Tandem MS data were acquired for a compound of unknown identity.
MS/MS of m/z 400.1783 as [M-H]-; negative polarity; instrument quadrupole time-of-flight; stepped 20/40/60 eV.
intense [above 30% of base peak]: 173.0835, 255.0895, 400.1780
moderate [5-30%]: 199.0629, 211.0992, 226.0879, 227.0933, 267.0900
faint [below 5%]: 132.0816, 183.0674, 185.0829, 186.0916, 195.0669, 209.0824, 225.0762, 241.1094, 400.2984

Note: [M-H]- assumed; M = 400.1783 + 1.0073 = 401.1856 Da.
formula_candidates=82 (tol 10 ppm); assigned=C23H23N5O2; error=+1.0 ppm; rdbe=15
Product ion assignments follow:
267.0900 C14H11N4O2-, loss of C9H11N
255.0895 C13H11N4O2-, loss of C10H11N
227.0933 C12H11N4O-, loss of C11H11NO
226.0879 C14H12NO2-, loss of C9H10N4
211.0992 C12H11N4-, loss of C11H11NO2
199.0629 C10H7N4O-, loss of C13H15NO
173.0835 C9H9N4-, loss of C14H13NO2
Each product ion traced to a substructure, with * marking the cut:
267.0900 *CC(CC(*)=O)C(=O)Nc1[nH]nc(-c2ccncc2)c1C
255.0895 *C(=O)CC(*)C(=O)Nc1[nH]nc(-c2ccncc2)c1C
226.0879 *C(=O)C1CC(=O)N(c2ccc3c(c2)CCC3)C1
199.0629 *C(=O)Nc1[nH]nc(-c2ccncc2)c1C
Note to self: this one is Cc1c(-c2ccncc2)n[nH]c1NC(=O)C1CC(=O)N(c2ccc3c(c2)CCC3)C1, C23H23N5O2.
